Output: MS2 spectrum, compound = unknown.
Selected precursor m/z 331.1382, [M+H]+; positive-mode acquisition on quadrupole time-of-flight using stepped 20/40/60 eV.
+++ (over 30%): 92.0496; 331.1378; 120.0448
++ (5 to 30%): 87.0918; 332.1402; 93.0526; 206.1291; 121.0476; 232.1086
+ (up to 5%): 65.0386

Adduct [M+H]+ -> M = 331.1382 - 1.0073 = 330.1309 Da
Formula: C14H17F3N4O2, +1.7 ppm, RDBE 7 (one of 58 candidates at 10 ppm).
Assigned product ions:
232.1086 C12H14N3O2+, loss of C2H4F3N
206.1291 C11H16N3O+, loss of C3H2F3NO
120.0448 C7H6NO+, loss of C7H12F3N3O
92.0496 C6H6N+, loss of C8H12F3N3O2
87.0918 C4H11N2+, loss of C10H7F3N2O2
Substructure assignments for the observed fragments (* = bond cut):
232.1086 *C(=O)N1CCN(C(=O)Cc2ccccn2)CC1
206.1291 *N1CCN(C(=O)Cc2ccccn2)CC1
120.0448 *C(=O)Cc1ccccn1
92.0496 *Cc1ccccn1
Annotation: C(=O)(NCC(F)(F)F)N1CCN(C(=O)Cc2ccccn2)CC1, C14H17F3N4O2
